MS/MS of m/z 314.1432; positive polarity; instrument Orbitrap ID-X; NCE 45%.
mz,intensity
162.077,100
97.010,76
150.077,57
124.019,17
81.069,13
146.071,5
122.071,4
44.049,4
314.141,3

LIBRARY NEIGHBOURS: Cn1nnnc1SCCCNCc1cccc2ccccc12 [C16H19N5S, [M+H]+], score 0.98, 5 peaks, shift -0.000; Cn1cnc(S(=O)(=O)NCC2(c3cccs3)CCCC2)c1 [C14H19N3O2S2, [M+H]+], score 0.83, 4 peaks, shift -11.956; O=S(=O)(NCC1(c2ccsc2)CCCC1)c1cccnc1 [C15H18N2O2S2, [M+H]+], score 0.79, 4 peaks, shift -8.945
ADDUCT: [M+H]+
NEUTRAL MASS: 313.1361
FORMULA: C16H19N5S
SMILES: C1CCCC1(CNc1ncnc2c1ncn2C)c1ccsc1
